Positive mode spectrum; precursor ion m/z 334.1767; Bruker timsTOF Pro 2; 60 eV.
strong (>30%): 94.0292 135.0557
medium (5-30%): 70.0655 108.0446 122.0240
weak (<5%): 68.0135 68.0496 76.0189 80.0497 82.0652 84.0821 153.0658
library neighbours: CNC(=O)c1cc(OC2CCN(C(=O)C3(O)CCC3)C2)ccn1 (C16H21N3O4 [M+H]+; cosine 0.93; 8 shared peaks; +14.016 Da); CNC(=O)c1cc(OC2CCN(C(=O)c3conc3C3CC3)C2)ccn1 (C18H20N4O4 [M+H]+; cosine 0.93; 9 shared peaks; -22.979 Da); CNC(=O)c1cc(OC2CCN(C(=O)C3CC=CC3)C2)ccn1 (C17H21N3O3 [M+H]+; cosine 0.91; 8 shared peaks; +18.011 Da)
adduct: [M+H]+
formula: C17H23N3O4
fragments: 135.0557 C7H7N2O+; 122.0240 C6H4NO2+; 108.0446 C6H6NO+; 94.0292 C5H4NO+; 70.0655 C4H8N+
diagnostic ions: 70.0655 = pyrrolinium (proline/pyrrolidine immonium)
smiles: CNC(=O)c1cc(OC2CCN(C(=O)COCC3CC3)C2)ccn1
